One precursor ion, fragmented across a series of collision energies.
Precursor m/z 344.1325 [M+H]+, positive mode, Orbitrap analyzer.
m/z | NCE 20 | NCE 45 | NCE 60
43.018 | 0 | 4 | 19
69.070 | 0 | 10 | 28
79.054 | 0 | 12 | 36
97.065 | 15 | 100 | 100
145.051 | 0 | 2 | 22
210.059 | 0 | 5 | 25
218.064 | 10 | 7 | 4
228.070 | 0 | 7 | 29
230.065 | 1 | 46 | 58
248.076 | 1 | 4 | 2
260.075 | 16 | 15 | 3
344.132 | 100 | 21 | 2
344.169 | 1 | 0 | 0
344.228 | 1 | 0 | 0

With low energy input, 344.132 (C14H17F3N5O2+) is the prominent product ion; with high energy input, 97.065 (C6H9O+) is.
1. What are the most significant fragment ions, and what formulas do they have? 260.075 C9H9F3N5O+; 230.065 C8H7F3N5+; 228.070 C8H8F2N5O+; 210.059 C8H6F2N5+; 145.051 C7H5N4+; 97.065 C6H9O+; 79.054 C6H7+; 69.070 C5H9+
2. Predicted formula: C14H16F3N5O2
3. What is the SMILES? FC(F)(F)c1nc(N2CCOC3(CCCOC3)C2)c2[nH]cnc2n1
